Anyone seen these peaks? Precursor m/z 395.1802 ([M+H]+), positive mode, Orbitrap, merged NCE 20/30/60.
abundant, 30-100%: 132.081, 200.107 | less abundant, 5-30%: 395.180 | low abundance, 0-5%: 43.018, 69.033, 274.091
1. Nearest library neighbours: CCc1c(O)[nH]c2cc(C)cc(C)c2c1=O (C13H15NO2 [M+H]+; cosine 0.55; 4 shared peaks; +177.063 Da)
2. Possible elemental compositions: C14H23N10O2P (-3.5 ppm), C23H26N2O2S (+3.6 ppm), C19H32ClFO3S (-3.9 ppm), C16H26F3N4O2P (-4.1 ppm), C17H26ClF3N4O (-4.6 ppm); 56 CHNOPSFCl formulas within 5 ppm
3. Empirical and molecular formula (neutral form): C23H26N2O2S
4. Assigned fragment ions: 200.107 C13H14NO+; 132.081 C9H10N+
5. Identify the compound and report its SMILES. CCc1ccc(-c2nc(CSCC(=O)NCCc3ccccc3)c(C)o2)cc1
6. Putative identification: iCRT3
